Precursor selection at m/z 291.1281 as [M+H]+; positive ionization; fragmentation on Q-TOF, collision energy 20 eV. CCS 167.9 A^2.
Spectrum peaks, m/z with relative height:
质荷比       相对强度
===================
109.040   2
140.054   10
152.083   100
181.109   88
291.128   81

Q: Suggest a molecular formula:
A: C14H18N4OS
Q: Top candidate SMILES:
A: Cn1nccc1C(=O)NCCN1CCc2sccc2C1
Q: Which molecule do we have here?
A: 1-methyl-N-(2-{4H,5H,6H,7H-thieno[3,2-c]pyridin-5-yl}ethyl)-1H-pyrazole-5-carboxamide
